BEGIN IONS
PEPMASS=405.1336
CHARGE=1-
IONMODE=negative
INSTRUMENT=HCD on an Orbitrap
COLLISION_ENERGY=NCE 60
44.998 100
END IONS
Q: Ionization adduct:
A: [M+HCOO]-
Q: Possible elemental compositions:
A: C18H21ClN4O2 (+0.3 ppm), C13H26F2N2O3S2 (+0.3 ppm), C18H20F4O3 (+1.5 ppm), C12H22F2N2O8 (+2.7 ppm), C12H21F4N4O2P (+4.4 ppm); 46 CHNOPSFCl formulas within 5 ppm
Q: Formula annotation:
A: C18H21ClN4O2
Q: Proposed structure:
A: n1(CC2(C)COC2)cc(C(=O)NC2(c3ccc(Cl)cc3)CCC2)nn1
